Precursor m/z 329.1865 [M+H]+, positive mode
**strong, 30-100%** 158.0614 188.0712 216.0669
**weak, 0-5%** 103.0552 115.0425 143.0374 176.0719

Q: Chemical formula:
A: C19H24N2O3
Q: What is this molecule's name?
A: N-cycloheptyl-2-(7-methoxy-1-oxo-1,2-dihydroisoquinolin-2-yl)acetamide
Q: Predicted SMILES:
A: COc1ccc2ccn(CC(=O)NC3CCCCCC3)c(=O)c2c1
Q: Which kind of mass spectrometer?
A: Bruker timsTOF Pro 2
Q: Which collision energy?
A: 20/40/60 eV combined
Q: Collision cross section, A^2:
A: 185.6
